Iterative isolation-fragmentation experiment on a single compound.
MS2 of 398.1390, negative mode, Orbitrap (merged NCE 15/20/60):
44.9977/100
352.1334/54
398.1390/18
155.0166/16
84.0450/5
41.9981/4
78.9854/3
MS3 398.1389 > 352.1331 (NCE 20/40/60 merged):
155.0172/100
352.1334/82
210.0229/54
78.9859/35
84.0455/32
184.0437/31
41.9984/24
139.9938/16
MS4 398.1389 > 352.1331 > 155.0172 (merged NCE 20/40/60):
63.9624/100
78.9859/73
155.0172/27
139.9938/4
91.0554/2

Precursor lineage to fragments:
C17H24N3O6S- -(CH2O2)-> C16H22N3O4S- -(C9H15N3O2)-> C7H7O2S-
adduct	[M+HCOO]-
formula	C16H23N3O4S
name	1-[(4-methanesulfonylphenyl)methyl]-3-[1-(2-oxopyrrolidin-1-yl)propan-2-yl]urea
smiles	O=C(NCc1ccc(S(C)(=O)=O)cc1)NC(C)CN1CCCC1=O
